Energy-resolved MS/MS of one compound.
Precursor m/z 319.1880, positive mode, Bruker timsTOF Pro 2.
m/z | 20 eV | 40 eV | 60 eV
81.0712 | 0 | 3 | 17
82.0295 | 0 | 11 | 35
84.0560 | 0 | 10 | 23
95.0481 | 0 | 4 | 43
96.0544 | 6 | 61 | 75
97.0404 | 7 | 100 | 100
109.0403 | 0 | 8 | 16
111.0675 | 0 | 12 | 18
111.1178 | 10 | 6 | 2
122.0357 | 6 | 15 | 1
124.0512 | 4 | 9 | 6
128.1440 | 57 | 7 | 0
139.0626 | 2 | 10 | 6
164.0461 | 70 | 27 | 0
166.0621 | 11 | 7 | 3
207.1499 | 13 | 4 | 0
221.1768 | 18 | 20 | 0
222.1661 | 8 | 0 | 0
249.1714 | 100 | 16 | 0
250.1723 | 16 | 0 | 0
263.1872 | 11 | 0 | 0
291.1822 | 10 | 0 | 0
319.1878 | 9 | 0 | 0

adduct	[M+H]+
formula	C15H22N6O2
smiles	Cc1nc(Cn2cc(C(=O)NCCC3CCCCC3)nn2)no1
